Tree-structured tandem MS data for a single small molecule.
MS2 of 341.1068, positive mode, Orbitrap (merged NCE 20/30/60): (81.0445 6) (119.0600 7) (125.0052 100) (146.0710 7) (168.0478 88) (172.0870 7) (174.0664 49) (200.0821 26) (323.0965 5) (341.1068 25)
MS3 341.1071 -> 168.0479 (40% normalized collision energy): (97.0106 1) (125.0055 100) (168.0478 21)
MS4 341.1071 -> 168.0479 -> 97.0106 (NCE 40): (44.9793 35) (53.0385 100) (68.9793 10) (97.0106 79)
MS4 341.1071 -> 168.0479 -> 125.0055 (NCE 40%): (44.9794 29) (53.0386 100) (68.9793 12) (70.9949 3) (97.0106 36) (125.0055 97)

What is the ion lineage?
C17H17N4O2S+ -(C9H7N3O)-> C8H10NOS+ -(C3H5NO)-> C5H5S+
C17H17N4O2S+ -(C9H7N3O)-> C8H10NOS+ -(C2H5N)-> C6H5OS+
{"adduct": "[M+H]+", "formula": "C17H16N4O2S", "smiles": "Cc1csc(C(=O)NCCn2ccn3nc(-c4ccco4)cc23)c1"}
